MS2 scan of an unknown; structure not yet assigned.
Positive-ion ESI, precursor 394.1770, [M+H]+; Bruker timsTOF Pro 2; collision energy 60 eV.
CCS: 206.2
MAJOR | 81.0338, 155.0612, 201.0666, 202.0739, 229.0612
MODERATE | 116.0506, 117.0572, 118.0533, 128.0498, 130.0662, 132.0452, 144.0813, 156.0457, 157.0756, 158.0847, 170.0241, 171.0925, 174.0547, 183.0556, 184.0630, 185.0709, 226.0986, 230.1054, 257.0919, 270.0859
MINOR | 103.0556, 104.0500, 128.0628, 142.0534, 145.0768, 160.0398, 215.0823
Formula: C22H23N3O4
Rdbe: 13
Groups: ester, amide, benzene ring, furan, pyrazole
Smiles: CCOC(=O)c1cnn(-c2ccc(C(=O)N(Cc3ccco3)C3CC3)cc2)c1C
Name: ethyl 1-(4-{cyclopropyl[(furan-2-yl)methyl]carbamoyl}phenyl)-5-methyl-1H-pyrazole-4-carboxylate
